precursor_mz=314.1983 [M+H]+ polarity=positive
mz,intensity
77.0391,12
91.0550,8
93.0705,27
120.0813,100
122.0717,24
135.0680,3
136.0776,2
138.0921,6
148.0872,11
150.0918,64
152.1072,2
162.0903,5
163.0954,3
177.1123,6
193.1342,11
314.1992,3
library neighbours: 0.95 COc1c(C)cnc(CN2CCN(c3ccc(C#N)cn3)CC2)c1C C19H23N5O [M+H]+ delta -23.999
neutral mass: 313.1903
candidate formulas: C17H23N5O (+2.4 ppm), C11H25F2N5O3 (-4.9 ppm), C14H29F2NO2S (+7.4 ppm), C11H28ClN5O3 (+9.4 ppm); 16 CHNOPSFCl formulas within 10 ppm
formula: C17H23N5O
fragments: 193.1342 C11H17N2O+; 150.0918 C9H12NO+; 148.0872 C8H10N3+; 122.0717 C6H8N3+; 120.0813 C8H10N+
rdbe: 9
groups: methoxy; tertiary amine; pyridine; piperazine
smiles: COc1c(C)cnc(CN2CCN(c3cnccn3)CC2)c1C
instrument: Bruker timsTOF Pro 2
collision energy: 40 eV
ccs: 180.9
